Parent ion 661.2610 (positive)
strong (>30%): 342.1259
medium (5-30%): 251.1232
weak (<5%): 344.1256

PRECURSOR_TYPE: [2M+Na]+. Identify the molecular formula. C16H21N3O2S. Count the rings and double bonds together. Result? 8. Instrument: Bruker timsTOF Pro 2. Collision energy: stepped 20/40/60 eV. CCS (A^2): 256.4.
